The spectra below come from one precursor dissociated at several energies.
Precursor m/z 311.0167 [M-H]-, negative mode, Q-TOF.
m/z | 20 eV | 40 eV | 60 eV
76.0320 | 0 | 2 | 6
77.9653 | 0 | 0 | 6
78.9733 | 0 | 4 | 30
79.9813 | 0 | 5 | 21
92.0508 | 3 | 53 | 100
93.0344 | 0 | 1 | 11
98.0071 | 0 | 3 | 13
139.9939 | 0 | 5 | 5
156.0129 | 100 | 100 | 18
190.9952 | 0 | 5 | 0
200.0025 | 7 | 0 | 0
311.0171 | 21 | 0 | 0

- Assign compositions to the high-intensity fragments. 156.0129 C6H6NO2S-; 98.0071 C4H4NS-; 93.0344 C6H5O-; 79.9813 H2NO2S-; 78.9733 HNO2S-
- Molecular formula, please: C12H12N2O4S2
- Can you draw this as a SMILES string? Cc1ncc(CNS(=O)(=O)c2ccc(C(=O)O)cc2)s1
